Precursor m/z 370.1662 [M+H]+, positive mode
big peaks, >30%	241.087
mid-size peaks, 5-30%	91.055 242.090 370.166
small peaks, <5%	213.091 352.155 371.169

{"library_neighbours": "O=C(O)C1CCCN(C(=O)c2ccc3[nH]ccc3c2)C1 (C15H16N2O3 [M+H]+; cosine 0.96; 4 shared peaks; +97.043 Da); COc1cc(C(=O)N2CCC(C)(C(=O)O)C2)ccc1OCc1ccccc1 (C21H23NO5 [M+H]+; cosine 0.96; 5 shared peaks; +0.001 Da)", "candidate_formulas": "C16H26F3NO3S (+1.0 ppm), C21H23NO5 (+3.5 ppm), C19H29ClNO2P (-9.5 ppm); 64 CHNOPSFCl formulas within 10 ppm", "formula": "C21H23NO5", "precursor_ion": "C21H24NO5+", "fragments": "352.155 C21H22NO4+; 241.087 C15H13O3+; 91.055 C7H7+", "smiles": "COc1cc(C(=O)N2CCCC(C(=O)O)C2)ccc1OCc1ccccc1", "instrument": "Bruker timsTOF Pro 2", "collision_energy": "20 eV", "ccs": "192.9"}
